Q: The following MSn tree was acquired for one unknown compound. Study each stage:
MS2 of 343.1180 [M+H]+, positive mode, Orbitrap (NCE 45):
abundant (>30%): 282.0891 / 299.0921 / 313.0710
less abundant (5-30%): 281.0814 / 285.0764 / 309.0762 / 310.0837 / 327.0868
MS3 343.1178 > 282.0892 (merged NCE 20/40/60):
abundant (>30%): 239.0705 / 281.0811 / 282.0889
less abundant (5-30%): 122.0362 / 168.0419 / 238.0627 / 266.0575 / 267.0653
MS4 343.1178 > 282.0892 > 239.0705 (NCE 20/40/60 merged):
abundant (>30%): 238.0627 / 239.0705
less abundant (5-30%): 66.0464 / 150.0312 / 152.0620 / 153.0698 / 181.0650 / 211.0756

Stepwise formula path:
C19H19O6+ -(C2H5O2)-> C17H14O4+ -(C2H3O)-> C15H11O3+
1. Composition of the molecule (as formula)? C19H18O6
2. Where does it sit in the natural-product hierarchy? Shikimates and Phenylpropanoids / Flavonoids
3. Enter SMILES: COc1ccc(-c2cc(=O)c3c(OC)c(OC)c(OC)cc3o2)cc1
4. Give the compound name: Scutellarein tetramethyl ether
